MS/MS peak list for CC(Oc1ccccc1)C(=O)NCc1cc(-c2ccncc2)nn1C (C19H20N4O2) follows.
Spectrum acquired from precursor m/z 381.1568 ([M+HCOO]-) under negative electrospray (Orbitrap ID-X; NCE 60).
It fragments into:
strong (>30%): 44.9976 54.0343 [C3H4N-] 93.0339 [C6H5O-]
medium (5-30%): 103.0295 158.0715
weak (<5%): 41.9980 [CNO-] 52.0187 [C3H2N-] 55.0184 [C3H3O-] 73.0288 [C3H5O2-]
